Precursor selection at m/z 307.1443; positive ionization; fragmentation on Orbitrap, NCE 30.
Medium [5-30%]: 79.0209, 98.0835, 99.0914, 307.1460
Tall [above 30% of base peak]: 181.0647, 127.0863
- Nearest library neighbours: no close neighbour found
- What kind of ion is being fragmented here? [M+H-H2O]+
- What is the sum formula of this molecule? C19H20N2O3
- Assign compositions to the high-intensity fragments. 181.0647 C13H9O+; 127.0863 C6H11N2O+; 98.0835 C5H10N2+
- Structure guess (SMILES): CN1CCN(C(=O)c2ccccc2-c2ccccc2C(=O)O)CC1
